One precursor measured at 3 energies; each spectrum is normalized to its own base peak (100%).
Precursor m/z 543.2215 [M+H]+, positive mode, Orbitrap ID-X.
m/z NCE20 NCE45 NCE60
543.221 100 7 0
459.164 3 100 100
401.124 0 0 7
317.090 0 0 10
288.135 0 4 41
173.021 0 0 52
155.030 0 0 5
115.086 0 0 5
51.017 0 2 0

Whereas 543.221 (C28H30F3N4O4+) is the most intense fragment under gentle conditions, 459.164 (C23H22F3N4O3+) prevails under harsh ones.
Fragmentation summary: 459.164 C23H22F3N4O3+; 173.021 C8H4F3O+. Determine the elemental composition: C28H29F3N4O4. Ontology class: Pyridines and derivatives / Bipyridines and oligopyridines. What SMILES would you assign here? c1(NC(=O)c2cccc(C(F)(F)F)c2)cnc(C)c(-c2cnc(OC3CCOCC3)c(N3CCOCC3)c2)c1.
